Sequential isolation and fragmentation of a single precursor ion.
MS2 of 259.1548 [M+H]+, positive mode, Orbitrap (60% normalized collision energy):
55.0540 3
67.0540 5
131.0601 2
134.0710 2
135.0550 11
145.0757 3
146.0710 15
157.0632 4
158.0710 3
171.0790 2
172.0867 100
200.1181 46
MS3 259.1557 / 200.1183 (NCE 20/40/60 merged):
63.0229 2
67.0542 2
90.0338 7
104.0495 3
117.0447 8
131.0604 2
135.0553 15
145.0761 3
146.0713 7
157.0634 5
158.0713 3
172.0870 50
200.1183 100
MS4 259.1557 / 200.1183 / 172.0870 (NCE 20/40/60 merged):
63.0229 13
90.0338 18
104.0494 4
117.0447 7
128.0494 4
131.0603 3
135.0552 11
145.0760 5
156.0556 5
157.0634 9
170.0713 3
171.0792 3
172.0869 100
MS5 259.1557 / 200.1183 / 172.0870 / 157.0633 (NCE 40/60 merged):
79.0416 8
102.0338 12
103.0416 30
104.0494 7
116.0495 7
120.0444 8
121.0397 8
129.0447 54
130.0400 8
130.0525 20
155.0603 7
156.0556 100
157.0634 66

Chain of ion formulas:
C14H19N4O+, minus C2H5NO gives C12H14N3+, minus C2H4 gives C10H10N3+, minus CH3 gives C9H7N3+
1. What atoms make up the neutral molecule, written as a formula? C14H18N4O
2. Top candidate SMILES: CNC(=O)C1CCCCN1c1ccc(C#N)c(C)n1
